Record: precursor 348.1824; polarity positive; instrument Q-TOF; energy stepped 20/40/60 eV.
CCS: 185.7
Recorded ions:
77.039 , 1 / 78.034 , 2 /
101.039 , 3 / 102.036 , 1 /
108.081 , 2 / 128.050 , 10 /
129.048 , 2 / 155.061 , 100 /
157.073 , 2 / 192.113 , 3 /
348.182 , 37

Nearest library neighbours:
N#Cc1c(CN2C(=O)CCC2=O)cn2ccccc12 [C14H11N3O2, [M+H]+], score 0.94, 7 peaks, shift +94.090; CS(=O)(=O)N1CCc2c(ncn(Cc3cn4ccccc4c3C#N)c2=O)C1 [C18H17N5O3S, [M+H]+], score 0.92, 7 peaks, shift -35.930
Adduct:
[M+H]+
Formulas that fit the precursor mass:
C9H26FN7O4S (+0.1 ppm), C20H21N5O (+1.5 ppm), C12H22F5N5O (+1.9 ppm), C15H27FN3O3P (-6.6 ppm); 40 CHNOPSFCl formulas within 10 ppm
Which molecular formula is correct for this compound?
C20H21N5O
Double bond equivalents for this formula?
13
Structure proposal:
Cc1nnc(C23CCCC2CN(Cc2cn4ccccc4c2C#N)C3)o1
